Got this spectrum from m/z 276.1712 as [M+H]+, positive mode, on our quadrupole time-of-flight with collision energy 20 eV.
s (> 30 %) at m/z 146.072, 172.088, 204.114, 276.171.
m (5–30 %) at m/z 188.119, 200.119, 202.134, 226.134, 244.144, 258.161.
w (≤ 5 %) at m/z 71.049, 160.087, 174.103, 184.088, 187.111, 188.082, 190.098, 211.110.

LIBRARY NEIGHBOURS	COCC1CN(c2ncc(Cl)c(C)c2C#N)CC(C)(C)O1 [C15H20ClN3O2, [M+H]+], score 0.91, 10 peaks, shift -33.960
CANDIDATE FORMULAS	C15H21N3O2 (+2.0 ppm), C13H26NO3P (-4.0 ppm), C10H21F4N3O (+6.7 ppm), C8H18FN9O (+7.6 ppm); 8 CHNOPSFCl formulas within 10 ppm
FORMULA	C15H21N3O2
NAME	2-[6-(methoxymethyl)-2,2-dimethylmorpholin-4-yl]-6-methylpyridine-3-carbonitrile
SMILES	COCC1CN(c2nc(C)ccc2C#N)CC(C)(C)O1
